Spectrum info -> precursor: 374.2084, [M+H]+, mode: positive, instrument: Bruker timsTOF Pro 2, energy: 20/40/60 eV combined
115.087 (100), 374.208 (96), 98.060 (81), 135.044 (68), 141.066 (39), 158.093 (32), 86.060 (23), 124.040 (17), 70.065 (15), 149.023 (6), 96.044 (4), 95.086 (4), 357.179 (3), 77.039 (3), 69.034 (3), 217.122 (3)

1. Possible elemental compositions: C13H33ClN5O3P (+0.5 ppm), C20H27N3O4 (+2.6 ppm), C25H27NO2 (-8.2 ppm), C13H32N3O7P (+8.9 ppm); 53 CHNOPSFCl formulas within 10 ppm
2. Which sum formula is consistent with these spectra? C20H27N3O4
3. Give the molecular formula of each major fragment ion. 135.044 C8H7O2+, 115.087 C5H11N2O+, 98.060 C5H8NO+
4. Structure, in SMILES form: NC(=O)C1CCN(C(=O)NCC2(c3ccc4c(c3)OCO4)CCCCC2)C1
